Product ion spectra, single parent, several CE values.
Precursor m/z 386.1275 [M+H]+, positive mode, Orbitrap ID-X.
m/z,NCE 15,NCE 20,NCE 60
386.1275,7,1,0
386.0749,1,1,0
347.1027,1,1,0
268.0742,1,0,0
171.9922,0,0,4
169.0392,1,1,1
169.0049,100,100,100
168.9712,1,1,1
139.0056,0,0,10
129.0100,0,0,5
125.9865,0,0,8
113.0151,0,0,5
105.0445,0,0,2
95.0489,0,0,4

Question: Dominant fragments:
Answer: 169.0049 C8H6ClO2+
Question: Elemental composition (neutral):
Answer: C20H20ClN3O3
Question: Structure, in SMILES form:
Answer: COc1ccc(Cl)cc1C(=O)N(Cc1nc(-c2ccccc2)no1)C(C)C
